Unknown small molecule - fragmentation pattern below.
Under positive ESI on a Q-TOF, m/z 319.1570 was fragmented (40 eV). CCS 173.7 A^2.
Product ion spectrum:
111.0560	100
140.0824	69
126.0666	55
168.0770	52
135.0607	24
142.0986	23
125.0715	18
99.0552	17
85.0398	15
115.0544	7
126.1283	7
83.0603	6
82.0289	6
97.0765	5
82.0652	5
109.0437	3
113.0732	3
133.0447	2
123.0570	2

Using [M+H]+, the arithmetic 319.1570 - 1.0073 gives 318.1497 Da for M.
formula_candidates=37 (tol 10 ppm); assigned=C16H19FN4O2; error=+1.6 ppm; rdbe=9
Assigned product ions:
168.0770 C7H10N3O2+, loss of C9H10FN
142.0986 C6H12N3O+, loss of C10H8FNO
140.0824 C6H10N3O+, loss of C10H10FNO
135.0607 C9H8F+, loss of C7H12N4O2
126.0666 C5H8N3O+, loss of C11H12FNO
115.0544 C9H7+, loss of C7H13FN4O2
99.0552 C4H7N2O+, loss of C12H13FN2O
85.0398 C3H5N2O+, loss of C13H15FN2O
83.0603 C4H7N2+, loss of C12H13FN2O2
The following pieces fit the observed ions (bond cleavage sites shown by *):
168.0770 *C(=O)N1CCN2C(=O)NCC2C1
142.0986 *N1CCN2C(=O)NCC2C1
140.0824 *N1CCN2C(=O)NCC2C1
135.0607 *C1CC1c1ccc(F)cc1
What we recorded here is N-[(1R,2S)-2-(4-fluorophenyl)cyclopropyl]-3-oxo-octahydroimidazo[1,5-a]pyrazine-7-carboxamide, with formula C16H19FN4O2 and SMILES O=C(NC1CC1c1ccc(F)cc1)N1CCN2C(=O)NCC2C1.
